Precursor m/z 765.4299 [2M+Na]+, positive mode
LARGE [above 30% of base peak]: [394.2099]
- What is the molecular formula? C21H29N3O3
- Instrument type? Bruker timsTOF Pro 2
- Energy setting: 20 eV
- Collision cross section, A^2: 269.0
